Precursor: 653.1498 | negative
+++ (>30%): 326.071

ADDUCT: [2M-H]-
FORMULA: C14H17NO6S
PRECURSOR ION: C28H33N2O12S2-
INSTRUMENT: Bruker timsTOF Pro 2
COLLISION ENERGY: 20 eV
CCS: 236.0
